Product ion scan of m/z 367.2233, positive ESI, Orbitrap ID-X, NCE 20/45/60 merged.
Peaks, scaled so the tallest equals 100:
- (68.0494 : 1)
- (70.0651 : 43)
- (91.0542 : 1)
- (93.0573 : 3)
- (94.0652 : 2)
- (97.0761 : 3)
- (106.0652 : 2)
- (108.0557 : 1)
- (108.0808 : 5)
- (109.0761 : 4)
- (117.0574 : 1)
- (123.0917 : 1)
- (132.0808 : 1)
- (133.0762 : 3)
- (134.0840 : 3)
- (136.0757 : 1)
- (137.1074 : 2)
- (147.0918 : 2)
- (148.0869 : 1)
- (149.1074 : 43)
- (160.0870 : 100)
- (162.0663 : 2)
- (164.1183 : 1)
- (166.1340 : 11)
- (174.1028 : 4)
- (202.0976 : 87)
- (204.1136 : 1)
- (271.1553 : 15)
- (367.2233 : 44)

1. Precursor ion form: [M+H]+
2. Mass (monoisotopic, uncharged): 366.2168
3. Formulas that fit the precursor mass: C19H30N2O5 (+1.5 ppm), C20H26N6O (-2.1 ppm), C17H35O6P (-3.0 ppm); 19 CHNOPSFCl formulas within 5 ppm
4. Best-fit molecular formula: C20H26N6O
5. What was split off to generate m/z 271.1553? C5H8N2
6. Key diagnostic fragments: 70.0651 = pyrrolinium (proline/pyrrolidine immonium)
7. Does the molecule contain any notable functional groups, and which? amide, pyrrolidine, pyrazole, pyrimidine
8. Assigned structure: Cc1nc2ccnn2c(C)c1CCC(=O)N1CCCC1c1c(C)n[nH]c1C
